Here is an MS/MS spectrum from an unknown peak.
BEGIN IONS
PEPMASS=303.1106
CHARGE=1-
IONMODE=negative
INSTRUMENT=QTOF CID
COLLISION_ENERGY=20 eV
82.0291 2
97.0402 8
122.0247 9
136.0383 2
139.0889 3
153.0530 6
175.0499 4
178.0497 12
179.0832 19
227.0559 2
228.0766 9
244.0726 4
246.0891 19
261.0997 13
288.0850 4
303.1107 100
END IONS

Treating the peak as [M-H]- leaves a neutral of 303.1106 + 1.0073 = 304.1179 Da.
With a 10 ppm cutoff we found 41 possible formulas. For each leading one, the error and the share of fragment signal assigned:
C11H17FN4O5 -1.4 ppm, 100%
C14H16N4O4 +2.4 ppm, 100%
C13H19F2N2O2P +8.7 ppm, 98%
Tied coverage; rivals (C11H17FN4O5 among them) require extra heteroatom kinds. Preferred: C14H16N4O4, +2.4 ppm, RDBE 9.
Product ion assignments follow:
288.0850 C13H12N4O4-, loss of a methyl radical (CH3)
261.0997 C12H13N4O3-, loss of C2H2O
179.0832 C9H11N2O2-, loss of C5H4N2O2
178.0497 C9H8NO3-, loss of C5H7N3O
175.0499 C9H7N2O2-, loss of C5H8N2O2
122.0247 C6H4NO2-, loss of C8H11N3O2
97.0402 C4H5N2O-, loss of C10H10N2O3
Substructures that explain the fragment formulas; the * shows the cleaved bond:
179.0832 *N(C)C(C)c1cccc([N+](=O)[O-])c1
122.0247 *c1cccc([N+](=O)[O-])c1
97.0402 *Nc1cc(C)on1
Output: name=1-methyl-3-(5-methyl-1,2-oxazol-3-yl)-1-[1-(3-nitrophenyl)ethyl]urea; formula=C14H16N4O4; smiles=Cc1cc(NC(=O)N(C)C(C)c2cccc([N+](=O)[O-])c2)no1
